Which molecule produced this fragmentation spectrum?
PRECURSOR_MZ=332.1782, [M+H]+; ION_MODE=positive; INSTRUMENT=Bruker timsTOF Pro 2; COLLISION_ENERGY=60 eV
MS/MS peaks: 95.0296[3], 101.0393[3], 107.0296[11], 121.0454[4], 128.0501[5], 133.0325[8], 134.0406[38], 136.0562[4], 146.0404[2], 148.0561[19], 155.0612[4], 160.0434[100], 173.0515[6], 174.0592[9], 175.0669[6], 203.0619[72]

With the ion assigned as [M+H]+, the free molecule has mass 332.1782 - 1.0073 = 331.1709.
Of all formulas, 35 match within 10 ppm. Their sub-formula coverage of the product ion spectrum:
C18H22FN3O2 +4.0 ppm, 99%
C13H20F3N7 -7.0 ppm, 67%
C11H19F2N9O +8.6 ppm, 67%
C13H25N5O3S +9.4 ppm, 76%
m/z 95.0296 unexplained by C13H25N5O3S; explained by C18H22FN3O2 as C6H4F+.
Result: C18H22FN3O2 explains the most MS/MS signal at +4.0 ppm, RDBE 9.
Fragments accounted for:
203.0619 C11H8FN2O+, loss of C7H15NO
175.0669 C10H8FN2+, loss of C8H15NO2
174.0592 C10H7FN2+, loss of C8H16NO2
173.0515 C10H6FN2+, loss of C8H17NO2
160.0434 C9H5FN2+, loss of C9H18NO2
Observed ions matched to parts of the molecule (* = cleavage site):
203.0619 *C(=O)c1cc(C)n(-c2ccc(F)cc2)n1
175.0669 *c1cc(C)n(-c2ccc(F)cc2)n1
174.0592 *c1cc(C)n(-c2ccc(F)cc2)n1
173.0515 *c1cc(C)n(-c2ccc(F)cc2)n1
Structure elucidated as CCOC1CCN(C(=O)c2cc(C)n(-c3ccc(F)cc3)n2)CC1; its formula is C18H22FN3O2.
